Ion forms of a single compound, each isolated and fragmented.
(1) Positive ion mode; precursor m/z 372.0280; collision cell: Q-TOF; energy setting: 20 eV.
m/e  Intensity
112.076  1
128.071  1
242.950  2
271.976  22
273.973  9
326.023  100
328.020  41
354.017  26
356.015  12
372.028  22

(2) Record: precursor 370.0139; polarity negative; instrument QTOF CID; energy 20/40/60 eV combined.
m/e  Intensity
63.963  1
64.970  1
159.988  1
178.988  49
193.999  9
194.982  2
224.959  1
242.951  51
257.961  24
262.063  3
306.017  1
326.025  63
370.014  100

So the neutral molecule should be 371.0207 from 372.0280 as [M+H]+, 371.0212 from 370.0139 as [M-H]-.
{"formula": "C13H13ClF3NO4S", "fragments": "from the [M-H]- precursor, 326.025 C12H12ClF3NO2S-; 257.961 C7H4ClF3NO2S-; 242.951 C7H3ClF3O2S-; 178.988 C7H3ClF3-", "smiles": "O=C(O)C1CCN(S(=O)(=O)c2ccc(Cl)c(C(F)(F)F)c2)CC1"}
